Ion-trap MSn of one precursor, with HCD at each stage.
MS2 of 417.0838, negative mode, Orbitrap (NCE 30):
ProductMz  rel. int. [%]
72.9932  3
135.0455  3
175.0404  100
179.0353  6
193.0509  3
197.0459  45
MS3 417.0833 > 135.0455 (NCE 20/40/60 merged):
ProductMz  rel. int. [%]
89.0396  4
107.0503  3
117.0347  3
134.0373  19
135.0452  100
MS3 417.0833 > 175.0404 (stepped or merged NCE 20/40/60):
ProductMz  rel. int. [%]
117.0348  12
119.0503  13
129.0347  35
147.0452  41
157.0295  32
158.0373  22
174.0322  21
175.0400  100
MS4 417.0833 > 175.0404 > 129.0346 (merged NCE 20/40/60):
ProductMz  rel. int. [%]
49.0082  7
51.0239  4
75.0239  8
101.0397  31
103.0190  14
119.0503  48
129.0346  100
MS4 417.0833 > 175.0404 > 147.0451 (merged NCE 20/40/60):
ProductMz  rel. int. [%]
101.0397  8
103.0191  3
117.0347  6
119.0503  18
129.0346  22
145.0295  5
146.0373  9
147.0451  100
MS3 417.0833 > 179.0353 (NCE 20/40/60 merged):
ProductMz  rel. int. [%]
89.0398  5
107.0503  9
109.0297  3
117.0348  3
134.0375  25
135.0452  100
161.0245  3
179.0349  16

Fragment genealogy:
C20H17O10- -(C12H10O8)-> C8H7O2-
C20H17O10- -(C10H10O7)-> C10H7O3- -(CH2O2)-> C9H5O-
C20H17O10- -(C10H10O7)-> C10H7O3- -(CO)-> C9H7O2-
C20H17O10- -(C11H10O6)-> C9H7O4-
Selected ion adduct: [M-H]-. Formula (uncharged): C20H18O10. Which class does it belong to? Phenylpropanoids and polyketides > Cinnamic acids and derivatives. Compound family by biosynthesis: Shikimates and Phenylpropanoids > Phenylpropanoids (C6-C3). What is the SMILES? O=C(O)Cc1c(C=CC(=O)OC(Cc2ccc(O)c(O)c2)C(=O)O)ccc(O)c1O. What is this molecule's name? Salvianolic acid D.
